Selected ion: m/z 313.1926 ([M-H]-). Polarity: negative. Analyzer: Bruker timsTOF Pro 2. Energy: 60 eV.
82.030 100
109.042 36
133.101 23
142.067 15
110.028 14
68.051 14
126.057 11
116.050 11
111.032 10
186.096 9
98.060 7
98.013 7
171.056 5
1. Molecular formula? C19H26N2O2
2. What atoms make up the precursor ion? C19H25N2O2-
3. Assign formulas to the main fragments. 142.067 C10H8N-; 133.101 C10H13-; 109.042 C5H5N2O-; 82.030 C4H4NO-; 68.051 C4H6N-
4. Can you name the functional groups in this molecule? amide; lactam; benzene ring
5. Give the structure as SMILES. CC(C)Cc1ccc(C(NC(=O)C2CCC(=O)N2)C2CC2)cc1
6. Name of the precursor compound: N-{cyclopropyl[4-(2-methylpropyl)phenyl]methyl}-5-oxopyrrolidine-2-carboxamide
